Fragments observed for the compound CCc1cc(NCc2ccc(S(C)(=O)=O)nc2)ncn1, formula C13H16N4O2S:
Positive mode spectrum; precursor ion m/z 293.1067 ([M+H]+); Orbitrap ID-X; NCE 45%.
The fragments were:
* mz=213.1134 rel_int=100 label=C12H13N4+
* mz=108.0442 rel_int=70
* mz=214.1211 rel_int=51 label=C12H14N4+
* mz=293.1065 rel_int=18 label=C13H17N4O2S+
* mz=123.0789 rel_int=14 label=C6H9N3+
* mz=174.1025 rel_int=14
* mz=199.0977 rel_int=12 label=C11H11N4+
* mz=124.0868 rel_int=10 label=C6H10N3+
